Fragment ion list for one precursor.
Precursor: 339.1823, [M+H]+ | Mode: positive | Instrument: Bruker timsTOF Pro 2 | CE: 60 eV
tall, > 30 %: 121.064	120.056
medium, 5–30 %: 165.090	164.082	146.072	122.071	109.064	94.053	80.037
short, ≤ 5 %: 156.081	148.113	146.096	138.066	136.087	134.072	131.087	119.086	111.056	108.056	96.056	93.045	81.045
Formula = C19H22N4O2
Smiles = Cc1ccc2c(c1)CN(C(=O)C1CC(O)CN1c1ccncn1)CC2
